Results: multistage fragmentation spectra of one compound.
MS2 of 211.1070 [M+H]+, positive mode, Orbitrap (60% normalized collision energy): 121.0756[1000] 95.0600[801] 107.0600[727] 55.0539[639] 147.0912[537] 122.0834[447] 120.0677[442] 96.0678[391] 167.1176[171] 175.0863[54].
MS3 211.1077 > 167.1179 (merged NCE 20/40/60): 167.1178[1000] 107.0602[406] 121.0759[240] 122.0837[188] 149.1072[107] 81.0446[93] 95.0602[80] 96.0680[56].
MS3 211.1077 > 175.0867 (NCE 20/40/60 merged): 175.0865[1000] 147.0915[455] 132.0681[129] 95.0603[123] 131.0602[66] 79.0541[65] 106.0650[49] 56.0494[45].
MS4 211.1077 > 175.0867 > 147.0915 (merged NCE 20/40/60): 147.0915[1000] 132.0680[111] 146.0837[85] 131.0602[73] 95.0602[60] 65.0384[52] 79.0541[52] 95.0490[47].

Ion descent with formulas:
C10H15N2O3+ -(CO2)-> C9H15N2O+
C10H15N2O3+ -(H4O2)-> C10H11N2O+ -(CO)-> C9H11N2+
Molecular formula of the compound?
C10H14N2O3
Identify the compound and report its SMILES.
Cn1ccnc1C1OCCCC1C(=O)O
